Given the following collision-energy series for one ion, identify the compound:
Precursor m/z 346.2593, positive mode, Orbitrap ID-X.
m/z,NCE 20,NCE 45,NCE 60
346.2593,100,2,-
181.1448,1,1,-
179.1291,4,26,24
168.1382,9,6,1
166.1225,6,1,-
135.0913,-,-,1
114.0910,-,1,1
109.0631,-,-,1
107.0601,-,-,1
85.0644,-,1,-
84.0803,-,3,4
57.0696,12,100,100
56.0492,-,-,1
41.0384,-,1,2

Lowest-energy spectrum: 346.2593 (C19H32N5O+) on top. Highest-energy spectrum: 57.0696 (C4H9+) on top.
ADDUCT	[M+H]+
FRAGMENTS	179.1291 C9H15N4+, 57.0696 C4H9+
FORMULA	C19H31N5O
SMILES	CN(C)c1cc(N(C2CC2)C2CCN(C(=O)C(C)(C)C)CC2)ncn1
